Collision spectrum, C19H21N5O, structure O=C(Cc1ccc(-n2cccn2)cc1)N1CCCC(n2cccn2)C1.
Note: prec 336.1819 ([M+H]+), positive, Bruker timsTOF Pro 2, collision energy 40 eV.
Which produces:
84.0810 [1.00] C5H10N+
130.0654 [0.02] C9H8N+
157.0764 [0.43] C10H9N2+
185.0718 [0.09] C11H9N2O+
268.1448 [0.04] C16H18N3O+
CCS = 176.1
